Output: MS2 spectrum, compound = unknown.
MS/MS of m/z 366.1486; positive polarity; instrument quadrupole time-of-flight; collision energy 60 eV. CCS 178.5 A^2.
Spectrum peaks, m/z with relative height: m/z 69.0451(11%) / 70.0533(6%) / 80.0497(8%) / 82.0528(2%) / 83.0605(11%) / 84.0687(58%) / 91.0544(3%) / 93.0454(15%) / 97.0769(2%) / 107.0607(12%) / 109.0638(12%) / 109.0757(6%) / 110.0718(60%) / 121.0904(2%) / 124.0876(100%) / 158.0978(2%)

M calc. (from [M+H]+): 366.1486 - 1.0073 = 365.1413 Da
81 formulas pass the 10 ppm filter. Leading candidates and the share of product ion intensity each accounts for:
C15H17F2N7O2 +0.4 ppm, 100%
C17H23N3O4S +1.1 ppm, 100%
C20H20ClN5 +1.6 ppm, 100%
C18H19N7S -2.6 ppm, 100%
C19H25Cl2N3 -3.4 ppm, 100%
Equally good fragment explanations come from C17H23N3O4S and C20H20ClN5. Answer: C17H23N3O4S, with +1.1 ppm error and RDBE 8.
Annotated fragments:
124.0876 C6H10N3+, loss of C11H14O4S
110.0718 C5H8N3+, loss of C12H16O4S
109.0757 C6H9N2+, loss of C11H15NO4S
107.0607 C6H7N2+, loss of C11H17NO4S
93.0454 C5H5N2+, loss of C12H19NO4S
83.0605 C4H7N2+, loss of C13H17NO4S
80.0497 C5H6N+, loss of C12H18N2O4S
Parts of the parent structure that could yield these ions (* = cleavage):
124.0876 *Nc1cn(C)nc1CC
109.0757 *c1cn(C)nc1CC
107.0607 *c1cn(C)nc1CC
83.0605 *c1cn(C)nc1*
Output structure CCc1nn(C)cc1NS(=O)(=O)c1c(C)cc(C)c(CC(=O)O)c1C, formula C17H23N3O4S.
